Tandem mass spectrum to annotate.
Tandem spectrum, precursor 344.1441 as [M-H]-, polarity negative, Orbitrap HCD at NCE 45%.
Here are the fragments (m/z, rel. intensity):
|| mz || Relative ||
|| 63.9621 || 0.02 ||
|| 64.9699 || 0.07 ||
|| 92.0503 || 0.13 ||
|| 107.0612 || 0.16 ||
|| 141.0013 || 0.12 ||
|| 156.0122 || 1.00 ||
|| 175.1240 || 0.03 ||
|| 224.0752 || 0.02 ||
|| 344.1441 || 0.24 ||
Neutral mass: 345.1511. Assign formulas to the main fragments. 175.1240 C11H15N2-, 156.0122 C6H6NO2S-, 141.0013 C6H5O2S-, 107.0612 C6H7N2-, 92.0503 C6H6N-, 64.9699 HO2S-. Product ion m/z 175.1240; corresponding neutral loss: C7H7NO2S. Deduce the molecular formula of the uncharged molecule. C18H23N3O2S. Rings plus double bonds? 9. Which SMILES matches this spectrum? Cc1cc(N2CCC(CNS(=O)(=O)c3ccccc3)CC2)ccn1.
